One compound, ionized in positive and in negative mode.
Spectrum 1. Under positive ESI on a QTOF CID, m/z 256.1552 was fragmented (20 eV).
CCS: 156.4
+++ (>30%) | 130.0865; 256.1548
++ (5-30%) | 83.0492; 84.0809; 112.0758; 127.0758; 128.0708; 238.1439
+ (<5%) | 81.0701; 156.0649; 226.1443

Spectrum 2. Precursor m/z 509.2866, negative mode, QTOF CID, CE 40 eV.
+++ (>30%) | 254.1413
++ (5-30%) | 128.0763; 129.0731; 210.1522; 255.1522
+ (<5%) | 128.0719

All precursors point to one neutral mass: 255.1479 from 256.1552 as [M+H]+; 255.1469 from 509.2866 as [2M-H]-.
Empirical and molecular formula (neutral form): C13H21NO4. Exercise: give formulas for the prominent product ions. from the [M+H]+ precursor, 238.1439 C13H20NO3+; 130.0865 C6H12NO2+; 127.0758 C7H11O2+; 112.0758 C6H10NO+; 83.0492 C5H7O+. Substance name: 3-methyl-1-[2-(oxan-4-yl)acetyl]pyrrolidine-3-carboxylic acid. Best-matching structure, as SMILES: CC1(C(=O)O)CCN(C(=O)CC2CCOCC2)C1.
